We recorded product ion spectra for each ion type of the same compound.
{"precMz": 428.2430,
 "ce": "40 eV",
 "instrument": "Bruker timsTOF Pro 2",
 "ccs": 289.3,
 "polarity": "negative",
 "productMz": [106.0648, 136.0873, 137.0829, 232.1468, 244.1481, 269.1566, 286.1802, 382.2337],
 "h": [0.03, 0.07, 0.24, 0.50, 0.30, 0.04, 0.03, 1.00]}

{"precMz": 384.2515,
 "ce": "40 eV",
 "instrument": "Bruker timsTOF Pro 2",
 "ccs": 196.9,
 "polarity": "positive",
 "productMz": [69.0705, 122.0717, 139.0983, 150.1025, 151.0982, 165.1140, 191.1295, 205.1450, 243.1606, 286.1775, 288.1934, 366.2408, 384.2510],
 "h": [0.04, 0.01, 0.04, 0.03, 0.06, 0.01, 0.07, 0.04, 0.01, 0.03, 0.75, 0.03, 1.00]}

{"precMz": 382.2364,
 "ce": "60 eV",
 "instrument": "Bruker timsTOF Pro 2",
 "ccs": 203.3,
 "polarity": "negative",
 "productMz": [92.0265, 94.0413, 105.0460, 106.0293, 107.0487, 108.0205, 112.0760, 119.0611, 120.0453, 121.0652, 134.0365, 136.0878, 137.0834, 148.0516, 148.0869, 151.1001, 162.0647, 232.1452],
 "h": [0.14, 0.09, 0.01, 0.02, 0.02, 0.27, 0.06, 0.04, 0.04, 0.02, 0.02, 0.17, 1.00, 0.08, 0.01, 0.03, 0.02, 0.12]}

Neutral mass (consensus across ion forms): 383.2448 from 428.2430 as [M+HCOO]-; 383.2442 from 384.2515 as [M+H]+; 383.2437 from 382.2364 as [M-H]-
MolecularFormula: C20H29N7O
MS2 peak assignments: from the [M+HCOO]- precursor, 382.2337 C20H28N7O-; 232.1468 C13H18N3O-; 137.0829 C6H9N4-; 136.0873 C7H10N3-
Proposed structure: C(=O)(Nc1c[nH]nc1C1CCCN(c2ccnc(N(C)C)n2)C1)C1CCCC1
